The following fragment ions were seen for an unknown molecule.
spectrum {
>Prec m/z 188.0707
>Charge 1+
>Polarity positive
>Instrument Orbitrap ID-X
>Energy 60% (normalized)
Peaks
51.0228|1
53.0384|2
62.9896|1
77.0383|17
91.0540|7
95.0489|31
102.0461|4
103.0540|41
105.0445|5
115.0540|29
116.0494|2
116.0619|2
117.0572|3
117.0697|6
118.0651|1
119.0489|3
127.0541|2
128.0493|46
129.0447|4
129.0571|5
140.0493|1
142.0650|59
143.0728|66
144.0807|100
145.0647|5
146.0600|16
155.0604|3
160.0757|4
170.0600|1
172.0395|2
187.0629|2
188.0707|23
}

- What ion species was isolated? [M+H]+
- Predicted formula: C11H9NO2
- Predicted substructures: carboxylic acid, benzene ring, pyridine
- SMILES: Cc1ccc2cc(C(=O)O)ccc2n1
